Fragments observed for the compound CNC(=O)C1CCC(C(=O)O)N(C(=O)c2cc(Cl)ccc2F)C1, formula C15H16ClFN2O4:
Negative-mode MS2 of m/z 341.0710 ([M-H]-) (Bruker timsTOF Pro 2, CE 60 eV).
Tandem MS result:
strong (>30%): 128.992 [C6H3ClF-] 130.030 [C8H4NO-] 166.007 [C8H5ClNO-] 178.006 [C9H5ClNO-]
medium (5-30%): 82.066 [C5H8N-] 110.061 [C6H8NO-] 112.029 112.077 [C6H10NO-] 126.996 163.045 164.998 202.041 218.039 [C9H10ClFNO2-]
weak (<5%): 98.062 [C5H8NO-] 131.029 157.068 165.056 173.010 192.024 236.051
CCS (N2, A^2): 173.9
